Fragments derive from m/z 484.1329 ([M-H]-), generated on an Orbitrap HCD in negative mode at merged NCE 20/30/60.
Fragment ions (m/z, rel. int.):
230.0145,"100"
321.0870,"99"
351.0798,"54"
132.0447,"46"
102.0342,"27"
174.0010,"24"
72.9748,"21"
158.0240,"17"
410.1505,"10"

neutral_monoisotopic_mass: 485.1409. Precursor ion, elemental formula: C27H22N3O4S-. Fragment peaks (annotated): 351.0798 C19H15N2O3S-, 230.0145 C11H6N2O2S-, 132.0447 C8H6NO-. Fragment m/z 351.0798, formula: C19H15N2O3S-. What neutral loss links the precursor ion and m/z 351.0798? C8H7NO. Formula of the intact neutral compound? C27H23N3O4S. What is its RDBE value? 18. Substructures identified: amide, methoxy, thioether, benzene ring, furan, pyrimidine. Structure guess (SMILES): COc1cccc(Cn2c(SCC(=O)NCc3ccccc3)nc3c(oc4ccccc43)c2=O)c1.
